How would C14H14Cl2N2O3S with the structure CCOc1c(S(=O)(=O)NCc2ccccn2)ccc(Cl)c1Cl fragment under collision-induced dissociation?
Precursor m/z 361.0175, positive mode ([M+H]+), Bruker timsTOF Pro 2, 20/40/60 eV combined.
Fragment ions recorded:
89.0387; 88 | 91.0544; 97 | 92.0497; 818 | 107.0607; 212 | 125.0158; 259 | 132.9610; 108 | 171.0231; 1000 | 176.9512; 362 | 361.0179; 748
CCS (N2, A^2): 179.6
